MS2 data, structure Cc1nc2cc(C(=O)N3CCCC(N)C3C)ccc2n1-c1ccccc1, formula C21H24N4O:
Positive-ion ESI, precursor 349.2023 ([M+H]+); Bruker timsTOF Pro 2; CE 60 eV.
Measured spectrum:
{77.0386, 10} = C6H5+
{104.0496, 19} = C7H6N+
{115.0551, 2}
{139.0548, 15}
{140.0505, 14}
{166.0658, 100}
{167.0731, 71}
{180.0810, 9}
{192.0687, 11} = C13H8N2+
{205.0757, 2} = C14H9N2+
{206.0848, 10} = C14H10N2+
{207.0923, 62} = C14H11N2+
